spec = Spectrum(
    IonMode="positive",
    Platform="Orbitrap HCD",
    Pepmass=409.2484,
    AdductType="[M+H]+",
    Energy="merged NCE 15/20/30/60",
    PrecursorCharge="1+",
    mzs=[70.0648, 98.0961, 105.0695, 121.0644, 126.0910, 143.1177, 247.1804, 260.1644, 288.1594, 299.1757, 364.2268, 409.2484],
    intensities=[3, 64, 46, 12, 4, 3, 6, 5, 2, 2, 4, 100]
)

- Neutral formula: C25H32N2O3
- What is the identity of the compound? 1-[3-(4-METHOXYPHENYL)PROPANOYL]-3-METHYL-N-[(2-METHYLPHENYL)METHYL]PIPERIDINE-3-CARBOXAMIDE
- Putative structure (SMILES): COc1ccc(CCC(=O)N2CCCC(C)(C(=O)NCc3ccccc3C)C2)cc1
